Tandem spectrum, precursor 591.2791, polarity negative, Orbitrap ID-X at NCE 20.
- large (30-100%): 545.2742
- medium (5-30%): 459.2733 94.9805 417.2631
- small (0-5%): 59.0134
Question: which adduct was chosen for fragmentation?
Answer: [M+HCOO]-
Question: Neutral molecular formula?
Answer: C30H42O9
Question: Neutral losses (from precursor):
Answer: CH2O2 (formic acid from the adduct) to 545.2742
Question: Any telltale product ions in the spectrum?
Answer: 59.0134 = acetate or sugar cross-ring ion
Question: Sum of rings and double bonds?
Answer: 10
Question: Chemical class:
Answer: Lipids and lipid-like molecules > Prenol lipids > Triterpenoids
Question: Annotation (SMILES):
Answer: CC(=O)OC1CC(OC(C)=O)C2(C)C(CC(O)C3(C)C2CCC2(C)C(C4=CC(=O)OC4O)CC4OC423)C1(C)C
